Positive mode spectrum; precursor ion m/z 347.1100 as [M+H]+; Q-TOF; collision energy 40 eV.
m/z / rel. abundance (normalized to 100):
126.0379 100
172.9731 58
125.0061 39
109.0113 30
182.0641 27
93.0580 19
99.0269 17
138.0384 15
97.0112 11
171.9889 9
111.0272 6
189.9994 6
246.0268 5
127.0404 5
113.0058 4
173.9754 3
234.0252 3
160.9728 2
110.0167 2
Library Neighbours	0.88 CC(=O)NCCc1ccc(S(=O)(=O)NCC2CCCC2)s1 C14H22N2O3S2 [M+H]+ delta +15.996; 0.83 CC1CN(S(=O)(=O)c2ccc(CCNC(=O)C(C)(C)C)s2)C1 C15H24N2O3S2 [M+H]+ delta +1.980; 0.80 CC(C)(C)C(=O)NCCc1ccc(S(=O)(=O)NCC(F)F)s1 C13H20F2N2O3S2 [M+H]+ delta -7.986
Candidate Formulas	C20H12F2N4 (-0.8 ppm), C14H20ClFN4OS (-0.9 ppm), C14H22N2O4S2 (+1.8 ppm), C13H27ClO4S2 (-3.5 ppm); 94 CHNOPSFCl formulas within 10 ppm
Formula	C14H22N2O4S2
Precursor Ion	C14H23N2O4S2+
Rdbe	5
Smiles	C(Cc1ccc(S(=O)(=O)N2CC(OC(C)C)C2)s1)NC(C)=O
